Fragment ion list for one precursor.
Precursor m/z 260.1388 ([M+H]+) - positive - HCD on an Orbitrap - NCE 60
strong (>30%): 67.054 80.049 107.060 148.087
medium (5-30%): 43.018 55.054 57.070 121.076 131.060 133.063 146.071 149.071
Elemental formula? C14H17N3O2. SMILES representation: Cc1[nH]nc2cc(NC(=O)C3CCOCC3)ccc12.
